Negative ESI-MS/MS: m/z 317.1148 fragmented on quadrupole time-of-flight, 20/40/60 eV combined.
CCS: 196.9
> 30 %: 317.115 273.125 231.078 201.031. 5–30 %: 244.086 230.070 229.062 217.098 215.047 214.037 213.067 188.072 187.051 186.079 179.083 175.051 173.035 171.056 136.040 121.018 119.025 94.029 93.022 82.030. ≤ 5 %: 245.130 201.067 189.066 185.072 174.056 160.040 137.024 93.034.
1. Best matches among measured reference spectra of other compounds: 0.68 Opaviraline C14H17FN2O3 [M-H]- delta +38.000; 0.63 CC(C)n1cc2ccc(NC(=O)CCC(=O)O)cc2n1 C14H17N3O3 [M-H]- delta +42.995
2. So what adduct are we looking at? [M-H]-
3. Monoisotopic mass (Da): 318.1216
4. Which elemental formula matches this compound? C16H18N2O5
5. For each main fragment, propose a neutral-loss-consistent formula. 273.125 C15H17N2O3-, 231.078 C12H11N2O3-, 213.067 C12H9N2O2-
6. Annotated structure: Cc1oc(CNC(=O)c2ccc(OC(C)C)nc2)cc1C(=O)O
